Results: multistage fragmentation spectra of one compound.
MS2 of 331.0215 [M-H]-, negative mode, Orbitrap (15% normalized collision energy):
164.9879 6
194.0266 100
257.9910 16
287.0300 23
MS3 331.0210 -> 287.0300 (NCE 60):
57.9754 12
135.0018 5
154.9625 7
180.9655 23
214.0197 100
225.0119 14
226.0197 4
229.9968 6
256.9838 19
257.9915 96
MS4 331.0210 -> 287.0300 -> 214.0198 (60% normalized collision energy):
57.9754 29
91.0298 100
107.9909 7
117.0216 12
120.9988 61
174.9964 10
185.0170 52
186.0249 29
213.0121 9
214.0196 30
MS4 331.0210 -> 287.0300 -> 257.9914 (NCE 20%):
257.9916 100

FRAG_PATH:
C15H11N2O3S2- -(CO2)-> C14H11N2OS2- -(C2H5)-> C12H6N2OS2-
What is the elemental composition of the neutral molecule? C15H12N2O3S2. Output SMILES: CCOc1ccc2nc(Sc3ncccc3C(=O)O)sc2c1. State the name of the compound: 2-[(6-ethoxy-1,3-benzothiazol-2-yl)sulfanyl]nicotinic acid.
